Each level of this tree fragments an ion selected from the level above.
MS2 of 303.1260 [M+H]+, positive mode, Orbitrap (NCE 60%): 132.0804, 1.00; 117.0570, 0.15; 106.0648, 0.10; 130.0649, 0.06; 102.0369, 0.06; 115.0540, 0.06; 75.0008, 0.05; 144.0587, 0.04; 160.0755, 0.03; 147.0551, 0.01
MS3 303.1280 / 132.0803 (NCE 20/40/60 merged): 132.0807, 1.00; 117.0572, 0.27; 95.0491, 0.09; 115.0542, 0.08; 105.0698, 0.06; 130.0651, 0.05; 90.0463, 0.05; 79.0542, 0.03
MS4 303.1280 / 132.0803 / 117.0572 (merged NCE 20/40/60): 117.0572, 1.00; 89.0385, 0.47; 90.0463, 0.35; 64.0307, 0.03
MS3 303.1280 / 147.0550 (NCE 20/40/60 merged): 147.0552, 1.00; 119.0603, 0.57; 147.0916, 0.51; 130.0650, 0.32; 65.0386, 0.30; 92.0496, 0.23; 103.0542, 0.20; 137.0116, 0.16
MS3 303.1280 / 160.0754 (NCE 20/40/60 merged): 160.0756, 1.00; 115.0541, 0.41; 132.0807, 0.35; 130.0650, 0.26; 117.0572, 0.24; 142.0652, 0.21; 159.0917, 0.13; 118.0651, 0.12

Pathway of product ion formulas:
C15H19N4OS+, minus C6H9N3OS gives C9H10N+, minus CH3 gives C8H7N+
C15H19N4OS+, minus C7H12N2S gives C8H7N2O+
C15H19N4OS+, minus C5H9N3S gives C10H10NO+
formula	C15H18N4OS
smiles	CCCc1nsc(NC2CCc3ccccc3NC2=O)n1
